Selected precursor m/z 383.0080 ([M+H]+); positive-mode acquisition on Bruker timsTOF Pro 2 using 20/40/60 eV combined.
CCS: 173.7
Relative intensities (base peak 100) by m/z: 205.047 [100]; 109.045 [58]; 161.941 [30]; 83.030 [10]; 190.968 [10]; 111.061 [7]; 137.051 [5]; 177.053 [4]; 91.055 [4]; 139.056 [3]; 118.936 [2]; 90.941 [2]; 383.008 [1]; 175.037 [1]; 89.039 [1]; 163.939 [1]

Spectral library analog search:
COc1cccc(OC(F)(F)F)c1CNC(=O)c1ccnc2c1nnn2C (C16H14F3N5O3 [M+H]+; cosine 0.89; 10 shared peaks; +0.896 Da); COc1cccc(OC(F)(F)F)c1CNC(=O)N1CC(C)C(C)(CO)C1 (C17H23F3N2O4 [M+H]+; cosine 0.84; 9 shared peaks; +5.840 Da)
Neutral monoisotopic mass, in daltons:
382.0002
Which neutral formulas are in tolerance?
C12H8ClF4N4O2P (-0.6 ppm), C10H13F3O8S2 (+0.9 ppm), C13H10ClF3N2O4S (+1.4 ppm), C10H9F6N2O3PS (+8.3 ppm), C15H7FO11 (+9.1 ppm); 208 CHNOPSFCl formulas within 10 ppm
Molecular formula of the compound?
C13H10ClF3N2O4S
Precursor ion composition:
C13H11ClF3N2O4S+
Enter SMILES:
COc1cccc(OC(F)(F)F)c1CNC(=O)c1snc(O)c1Cl
